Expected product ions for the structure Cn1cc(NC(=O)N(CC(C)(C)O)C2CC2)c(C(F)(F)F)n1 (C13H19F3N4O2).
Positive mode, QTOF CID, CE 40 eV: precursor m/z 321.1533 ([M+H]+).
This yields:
# High (> 30 %)
112.1129 / 172.0333
# Mid (5–30 %)
70.0664 / 82.0650 / 95.0866
# Low (≤ 5 %)
96.0804 / 97.0906 / 154.0415 / 183.0771 / 189.0631 / 192.0391
Ion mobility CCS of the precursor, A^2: 168.2
